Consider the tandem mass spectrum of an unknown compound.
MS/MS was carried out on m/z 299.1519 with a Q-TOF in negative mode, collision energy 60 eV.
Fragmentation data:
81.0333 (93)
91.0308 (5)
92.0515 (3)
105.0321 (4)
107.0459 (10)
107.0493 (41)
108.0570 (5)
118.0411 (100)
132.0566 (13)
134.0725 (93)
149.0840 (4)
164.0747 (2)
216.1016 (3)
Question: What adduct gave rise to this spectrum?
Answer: [M-H]-
Question: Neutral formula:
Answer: C16H20N4O2
Question: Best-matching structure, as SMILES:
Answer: COCc1ccc(C(=O)N2CCCCC2c2nc[nH]n2)cc1
